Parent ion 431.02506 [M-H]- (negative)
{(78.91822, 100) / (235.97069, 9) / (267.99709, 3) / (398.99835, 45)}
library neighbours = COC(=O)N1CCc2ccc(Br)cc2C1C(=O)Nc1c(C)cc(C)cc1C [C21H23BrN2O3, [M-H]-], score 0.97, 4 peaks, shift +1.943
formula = C19H17BrN2O5
precursor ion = C19H16BrN2O5-
fragments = 398.99835 C18H12BrN2O4-, 267.99709 C11H11BrNO2-, 235.97069 C10H7BrNO-, 78.91822 Br-
diagnostic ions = 78.91822 = bromide
smiles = O(C)C(=O)N1CCc2ccc(Br)cc2C1C(=O)Nc1ccc2c(c1)OCO2
instrument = Orbitrap ID-X
collision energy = NCE 15/20/60 merged
